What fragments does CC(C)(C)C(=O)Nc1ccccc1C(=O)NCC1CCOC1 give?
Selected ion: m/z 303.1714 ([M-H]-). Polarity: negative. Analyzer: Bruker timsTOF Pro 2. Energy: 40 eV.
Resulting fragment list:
# strong (>30%)
176.108 [C11H14NO-]
# medium (5-30%)
92.050 [C6H6N-] 101.061 201.104 [C12H13N2O-] 303.171 [C17H23N2O3-]
# weak (<5%)
120.045 [C7H6NO-] 160.076 [C10H10NO-] 184.134
